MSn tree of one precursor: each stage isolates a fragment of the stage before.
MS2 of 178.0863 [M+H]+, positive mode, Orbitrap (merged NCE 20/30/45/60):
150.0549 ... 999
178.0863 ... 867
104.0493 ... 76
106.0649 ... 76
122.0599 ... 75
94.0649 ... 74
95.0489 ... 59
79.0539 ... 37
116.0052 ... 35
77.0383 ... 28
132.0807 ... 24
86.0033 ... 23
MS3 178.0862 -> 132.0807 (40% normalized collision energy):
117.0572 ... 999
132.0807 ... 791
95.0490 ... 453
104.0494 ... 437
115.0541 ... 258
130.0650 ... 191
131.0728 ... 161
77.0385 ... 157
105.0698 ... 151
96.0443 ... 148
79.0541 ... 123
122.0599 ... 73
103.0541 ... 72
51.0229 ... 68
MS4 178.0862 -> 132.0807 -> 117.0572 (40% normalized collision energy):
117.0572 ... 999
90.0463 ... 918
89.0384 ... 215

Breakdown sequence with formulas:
C10H12NO2+ -(CH2O2)-> C9H10N+ -(CH3)-> C8H7N+
- What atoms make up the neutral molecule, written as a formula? C10H11NO2
- What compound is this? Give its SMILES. O=C(O)c1ccc2c(c1)CCCN2
